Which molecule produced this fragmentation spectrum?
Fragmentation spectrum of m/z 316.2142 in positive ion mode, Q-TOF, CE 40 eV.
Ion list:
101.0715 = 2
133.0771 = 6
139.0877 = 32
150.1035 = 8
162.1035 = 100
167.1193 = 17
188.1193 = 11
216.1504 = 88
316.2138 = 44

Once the [M+H]+ adduct is accounted for, M = 316.2142 - 1.0073 = 315.2069 Da.
Within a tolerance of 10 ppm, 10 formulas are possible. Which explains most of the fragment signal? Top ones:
C14H26FN5O2 -0.4 ppm, 100%
C15H30N3O2P -2.0 ppm, 100%
C16H30ClN3O -2.6 ppm, 67%
C17H25N5O +3.2 ppm, 100%
Tied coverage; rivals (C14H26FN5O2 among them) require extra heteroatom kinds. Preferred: C17H25N5O, +3.2 ppm, RDBE 8.
Fragment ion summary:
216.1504 C13H18N3+, loss of C4H8N2O
188.1193 C11H14N3+, loss of C6H12N2O
167.1193 C9H15N2O+, loss of C8H11N3
162.1035 C9H12N3+, loss of C8H14N2O
139.0877 C7H11N2O+, loss of C10H15N3
Result: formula C17H25N5O, SMILES Cc1cc(N2CCC(N3CCCNC3=O)CC2)nc(C2CC2)n1
